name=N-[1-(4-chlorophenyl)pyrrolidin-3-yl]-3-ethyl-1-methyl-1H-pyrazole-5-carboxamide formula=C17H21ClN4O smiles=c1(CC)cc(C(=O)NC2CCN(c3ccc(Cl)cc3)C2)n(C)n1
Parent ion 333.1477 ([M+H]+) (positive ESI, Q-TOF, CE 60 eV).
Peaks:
abundant: 137.0713 | less abundant: 81.0453; 83.0610; 94.0530; 111.0000; 111.0923; 117.0576; 122.0476; 130.0657; 138.0109; 140.0267; 143.0731; 144.0807; 178.0421; 180.0579
